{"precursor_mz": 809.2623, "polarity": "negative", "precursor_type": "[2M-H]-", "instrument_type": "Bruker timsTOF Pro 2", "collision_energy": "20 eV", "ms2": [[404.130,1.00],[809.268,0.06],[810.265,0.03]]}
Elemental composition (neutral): C19H23N3O5S.
